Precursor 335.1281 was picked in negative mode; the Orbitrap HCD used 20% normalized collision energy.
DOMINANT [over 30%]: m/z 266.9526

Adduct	[M+Cl]-
Candidate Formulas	C16H20N4O2 (+0.2 ppm), C13H24ClF3N2 (+2.3 ppm), C10H26Cl2N6 (-3.0 ppm); 13 CHNOPSFCl formulas within 5 ppm
Formula	C16H20N4O2
